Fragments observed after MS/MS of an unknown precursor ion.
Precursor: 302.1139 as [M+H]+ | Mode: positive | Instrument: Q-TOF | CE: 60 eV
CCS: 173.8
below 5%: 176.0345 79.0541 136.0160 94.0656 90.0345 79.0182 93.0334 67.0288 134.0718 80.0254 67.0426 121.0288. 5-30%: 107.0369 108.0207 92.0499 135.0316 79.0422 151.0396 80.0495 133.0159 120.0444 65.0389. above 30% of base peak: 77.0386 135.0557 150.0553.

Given [M+H]+, one obtains M = 302.1139 - 1.0073 = 301.1066 Da.
Candidates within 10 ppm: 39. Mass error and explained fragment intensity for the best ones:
C15H15N3O4 +1.2 ppm, 100%
C12H16FN3O5 -2.6 ppm, 98%
C10H16ClN7O2 +4.1 ppm, 100%
C9H16N7O3P +4.6 ppm, 100%
Equal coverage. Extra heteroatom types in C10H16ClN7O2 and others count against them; C15H15N3O4 stands (+1.2 ppm, RDBE 10).
Sub-formulas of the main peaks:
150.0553 C8H8NO2+, loss of C7H8N2O2
135.0557 C7H7N2O+, loss of C8H9NO3
108.0207 C4H2N3O+, loss of C11H14O3
107.0369 C6H5NO+, loss of C9H11N2O3
77.0386 C6H5+, loss of C9H11N3O4; phenyl
Fragment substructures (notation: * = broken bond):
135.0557 *C(=O)c1cc(C2CC2)[nH]n1
108.0207 *NC(=O)c1cc(*)[nH]n1
ID: COc1cc(NC(=O)c2cc(C3CC3)[nH]n2)ccc1C(=O)O  FORMULA: C15H15N3O4
